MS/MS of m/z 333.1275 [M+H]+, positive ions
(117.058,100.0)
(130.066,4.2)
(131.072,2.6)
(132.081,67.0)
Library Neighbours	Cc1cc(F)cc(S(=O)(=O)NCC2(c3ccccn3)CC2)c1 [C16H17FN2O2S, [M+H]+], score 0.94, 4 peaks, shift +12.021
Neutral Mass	332.1195
Formula	C17H20N2O3S
Smiles	COCc1cccc(S(=O)(=O)NCC2(c3ccccn3)CC2)c1
Name	3-(methoxymethyl)-N-{[1-(pyridin-2-yl)cyclopropyl]methyl}benzene-1-sulfonamide
Instrument	Bruker timsTOF Pro 2
Collision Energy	40 eV
Ccs	178.0
